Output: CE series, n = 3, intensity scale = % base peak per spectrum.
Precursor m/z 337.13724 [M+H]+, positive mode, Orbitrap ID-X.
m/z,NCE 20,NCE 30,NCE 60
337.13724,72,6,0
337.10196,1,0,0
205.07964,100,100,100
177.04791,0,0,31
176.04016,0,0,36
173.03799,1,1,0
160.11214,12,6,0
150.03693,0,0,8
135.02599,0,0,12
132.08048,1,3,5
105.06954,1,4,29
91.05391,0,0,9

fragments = 205.07964 C11H13N2S+, 177.04791 C9H9N2S+, 176.04016 C9H8N2S+, 160.11214 C11H14N+, 105.06954 C8H9+
formula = C20H20N2OS
smiles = CCN(C(=O)CCc1ccccc1)c1nc(-c2ccccc2)cs1
